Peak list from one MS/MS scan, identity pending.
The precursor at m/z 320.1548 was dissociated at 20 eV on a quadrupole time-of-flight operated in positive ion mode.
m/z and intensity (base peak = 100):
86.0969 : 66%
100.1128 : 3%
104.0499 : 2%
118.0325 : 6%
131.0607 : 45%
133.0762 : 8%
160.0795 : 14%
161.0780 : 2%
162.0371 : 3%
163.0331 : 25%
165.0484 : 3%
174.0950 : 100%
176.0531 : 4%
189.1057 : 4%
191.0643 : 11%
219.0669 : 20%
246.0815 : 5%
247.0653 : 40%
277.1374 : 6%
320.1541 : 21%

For [M+H]+ the neutral molecule weighs 320.1548 - 1.0073 = 319.1475.
Searched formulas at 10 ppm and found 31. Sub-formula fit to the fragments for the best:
C12H22FN5O2S -0.9 ppm, 58%
C13H26N3O2PS -2.5 ppm, 58%
C15H21N5OS +2.6 ppm, 94%
C14H26ClN3OS -3.1 ppm, 54%
The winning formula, C15H21N5OS, shows a +2.6 ppm deviation and RDBE 8.
Peak-by-peak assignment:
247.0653 C11H11N4OS+, loss of C4H11N
174.0950 C8H16NOS+, loss of C7H6N4
160.0795 C7H14NOS+, loss of C8H8N4
118.0325 C4H8NOS+, loss of C11H14N4
86.0969 C5H12N+, loss of C10H10N4OS
Fragment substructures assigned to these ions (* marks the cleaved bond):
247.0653 *C(=O)C(C)SCc1nnnn1-c1ccccc1
174.0950 *CSC(C)C(=O)NCC(C)C
160.0795 *SC(C)C(=O)NCC(C)C
Final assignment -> N-(2-methylpropyl)-2-{[(1-phenyl-1H-1,2,3,4-tetrazol-5-yl)methyl]sulfanyl}propanamide, C15H21N5OS, CC(C)CNC(=O)C(C)SCc1nnnn1-c1ccccc1
